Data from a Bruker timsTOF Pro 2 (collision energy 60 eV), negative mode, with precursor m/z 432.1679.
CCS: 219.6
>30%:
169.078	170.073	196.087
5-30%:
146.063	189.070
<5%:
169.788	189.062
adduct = [M+HCOO]-
neutral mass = 387.1695
formula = C22H21N5O2
fragments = 196.087 C12H10N3-; 170.073 C10H8N3-; 169.078 C11H9N2-; 146.063 C9H8NO-
rdbe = 15
smiles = NC(=O)c1cccc(C(=O)N2CCN(c3ccnc(-c4ccccc4)n3)CC2)c1
name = 3-[4-(2-phenylpyrimidin-4-yl)piperazine-1-carbonyl]benzamide
